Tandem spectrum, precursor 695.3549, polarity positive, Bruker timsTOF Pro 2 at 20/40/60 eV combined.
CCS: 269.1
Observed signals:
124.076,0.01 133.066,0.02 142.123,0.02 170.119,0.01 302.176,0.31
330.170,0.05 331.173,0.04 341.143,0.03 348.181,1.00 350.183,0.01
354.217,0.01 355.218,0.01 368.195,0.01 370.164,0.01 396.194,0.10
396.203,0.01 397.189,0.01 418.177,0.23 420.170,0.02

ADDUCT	[2M+H]+
NEUTRAL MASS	347.1733
FORMULA	C19H25NO5
FRAGMENTS	348.181 C19H26NO5+; 330.170 C19H24NO4+; 302.176 C18H24NO3+
SMILES	CCOC1CC(NC(=O)C2CCOc3ccccc32)(C(=O)O)C1(C)C
